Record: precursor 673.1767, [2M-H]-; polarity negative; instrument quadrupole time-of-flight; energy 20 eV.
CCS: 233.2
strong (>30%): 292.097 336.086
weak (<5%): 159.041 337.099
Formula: C17H14F3NO3
